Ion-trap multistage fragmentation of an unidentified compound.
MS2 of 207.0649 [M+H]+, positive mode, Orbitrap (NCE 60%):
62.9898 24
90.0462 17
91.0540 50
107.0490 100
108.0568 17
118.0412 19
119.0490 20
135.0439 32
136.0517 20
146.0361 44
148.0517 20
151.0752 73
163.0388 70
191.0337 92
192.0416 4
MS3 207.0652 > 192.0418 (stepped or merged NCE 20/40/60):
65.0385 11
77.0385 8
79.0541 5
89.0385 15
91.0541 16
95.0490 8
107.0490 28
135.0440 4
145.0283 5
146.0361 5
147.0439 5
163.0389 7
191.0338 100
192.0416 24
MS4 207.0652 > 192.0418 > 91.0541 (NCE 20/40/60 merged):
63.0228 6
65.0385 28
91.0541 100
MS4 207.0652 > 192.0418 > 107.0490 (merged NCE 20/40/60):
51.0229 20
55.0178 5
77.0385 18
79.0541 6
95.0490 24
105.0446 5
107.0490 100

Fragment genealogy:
C11H11O4+ -(CH3)-> C10H8O4+
1. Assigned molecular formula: C11H10O4
2. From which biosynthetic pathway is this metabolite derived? Shikimates and Phenylpropanoids > Coumarins > Simple coumarins
3. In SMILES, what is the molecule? COc1cc2ccc(=O)oc2cc1OC
4. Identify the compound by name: Scoparone
